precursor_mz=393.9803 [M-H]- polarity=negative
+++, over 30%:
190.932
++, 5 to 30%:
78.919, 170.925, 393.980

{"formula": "C16H9BrF3N3O", "smiles": "O=C(Nc1ccnn1-c1cccc(F)c1)c1c(F)cc(Br)cc1F", "instrument": "Bruker timsTOF Pro 2", "collision_energy": "stepped 20/40/60 eV", "ccs": "175.9"}
